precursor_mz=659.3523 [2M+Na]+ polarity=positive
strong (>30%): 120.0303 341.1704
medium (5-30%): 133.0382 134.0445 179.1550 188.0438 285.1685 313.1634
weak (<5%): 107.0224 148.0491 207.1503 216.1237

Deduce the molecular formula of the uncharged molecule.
C15H22N6O2
Structural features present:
amide
Deduced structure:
Cc1nc(Cn2cc(C(=O)NCCC3CCCCC3)nn2)no1
MS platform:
Bruker timsTOF Pro 2
CE:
60 eV
CCS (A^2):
279.1
